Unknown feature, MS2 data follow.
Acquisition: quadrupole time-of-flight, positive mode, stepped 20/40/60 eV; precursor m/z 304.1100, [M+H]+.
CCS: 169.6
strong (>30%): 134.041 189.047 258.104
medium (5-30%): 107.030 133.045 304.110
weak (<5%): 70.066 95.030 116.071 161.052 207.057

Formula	C15H14FN3O3
Smiles	O=C(O)C1CCCN1C(=O)c1cc(-c2ccc(F)cc2)[nH]n1
